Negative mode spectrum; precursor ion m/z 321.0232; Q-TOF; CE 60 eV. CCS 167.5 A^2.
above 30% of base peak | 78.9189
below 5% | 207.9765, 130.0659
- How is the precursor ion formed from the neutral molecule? [M-H]-
- Identify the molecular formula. C14H15BrN2O2
- Top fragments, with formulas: 207.9765 C9H7BrN-, 78.9189 Br-
- Predicted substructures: amide, alcohol, benzene ring, indole, aryl bromide
- Which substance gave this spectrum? rac-7-bromo-N-[(1R,2R)-2-hydroxycyclobutyl]-4-methyl-1H-indole-2-carboxamide
- Which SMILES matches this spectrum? Cc1ccc(Br)c2[nH]c(C(=O)NC3CCC3O)cc12
